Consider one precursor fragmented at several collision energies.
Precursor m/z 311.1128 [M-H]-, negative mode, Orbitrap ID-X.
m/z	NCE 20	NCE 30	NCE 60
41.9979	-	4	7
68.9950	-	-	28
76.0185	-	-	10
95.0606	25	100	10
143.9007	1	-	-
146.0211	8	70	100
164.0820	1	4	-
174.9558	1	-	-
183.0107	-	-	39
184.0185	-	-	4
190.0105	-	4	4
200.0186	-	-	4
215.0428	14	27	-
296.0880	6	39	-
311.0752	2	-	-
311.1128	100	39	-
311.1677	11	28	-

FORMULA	C14H15F3N4O
SMILES	FC(F)(F)c1ccc(C(C)NC(=O)c2cnn(C)c2C)cn1
